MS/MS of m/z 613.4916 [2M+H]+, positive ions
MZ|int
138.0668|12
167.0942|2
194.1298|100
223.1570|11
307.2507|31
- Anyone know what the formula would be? C17H30N4O
- Which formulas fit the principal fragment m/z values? 307.2507 C17H31N4O+, 223.1570 C11H19N4O+, 194.1298 C10H16N3O+, 138.0668 C6H8N3O+
- Top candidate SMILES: CCc1c(NC(=O)N2CC(C)(C)C2(C)C)cnn1CC(C)C
- MS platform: Bruker timsTOF Pro 2
- Collision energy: 60 eV
- Collision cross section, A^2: 261.3
